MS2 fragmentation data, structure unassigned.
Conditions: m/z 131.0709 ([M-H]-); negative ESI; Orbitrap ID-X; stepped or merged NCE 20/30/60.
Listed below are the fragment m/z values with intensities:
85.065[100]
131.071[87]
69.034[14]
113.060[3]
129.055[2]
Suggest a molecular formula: C6H12O3
Inferred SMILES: CC(C)CC(O)C(=O)O
Identity: (R)-2-Hydroxy-4-methylpentanoic acid
Known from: Homo sapiens, Annona muricata
